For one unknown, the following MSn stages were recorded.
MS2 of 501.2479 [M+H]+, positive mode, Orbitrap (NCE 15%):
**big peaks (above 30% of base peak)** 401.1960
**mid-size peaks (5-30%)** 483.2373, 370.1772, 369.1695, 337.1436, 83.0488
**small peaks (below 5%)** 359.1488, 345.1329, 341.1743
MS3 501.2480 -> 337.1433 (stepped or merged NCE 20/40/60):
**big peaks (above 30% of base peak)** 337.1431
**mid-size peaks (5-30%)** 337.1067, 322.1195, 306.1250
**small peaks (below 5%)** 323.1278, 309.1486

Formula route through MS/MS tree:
C28H37O8+ -(C7H16O4)-> C21H21O4+
Q: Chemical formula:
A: C28H36O8
Q: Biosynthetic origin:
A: Shikimates and Phenylpropanoids / Lignans / Dibenzocyclooctadienes lignans
Q: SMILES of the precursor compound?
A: CC=C(C)C(=O)Oc1c(OC)c(OC)cc2c1-c1c(cc(OC)c(OC)c1OC)CC(C)(O)C(C)C2
Q: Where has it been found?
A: Schisandra chinensis
